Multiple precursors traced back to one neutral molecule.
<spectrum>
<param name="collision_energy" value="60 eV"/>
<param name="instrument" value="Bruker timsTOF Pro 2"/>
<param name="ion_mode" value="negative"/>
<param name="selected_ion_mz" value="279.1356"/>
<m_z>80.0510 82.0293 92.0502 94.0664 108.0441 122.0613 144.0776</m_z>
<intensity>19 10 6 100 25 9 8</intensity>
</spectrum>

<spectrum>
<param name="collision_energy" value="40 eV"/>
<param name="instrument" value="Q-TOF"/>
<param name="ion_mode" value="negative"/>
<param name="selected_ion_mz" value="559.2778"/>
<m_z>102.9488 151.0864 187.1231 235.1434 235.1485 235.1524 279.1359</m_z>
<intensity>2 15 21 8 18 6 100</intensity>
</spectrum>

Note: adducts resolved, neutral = 280.1429 from 279.1356 as [M-H]-; 280.1425 from 559.2778 as [2M-H]-.
FORMULA: C14H20N2O4
FRAGMENTS: from the [2M-H]- precursor, 279.1359 C14H19N2O4-; 235.1434 C13H19N2O2-; 187.1231 C12H15N2-; 151.0864 C8H11N2O-
SMILES: Cc1ccc(C(=O)N(CC(=O)O)C2CCOCC2)n1C
NAME: 2-[1-(1,5-dimethyl-1H-pyrrol-2-yl)-N-(oxan-4-yl)formamido]acetic acid
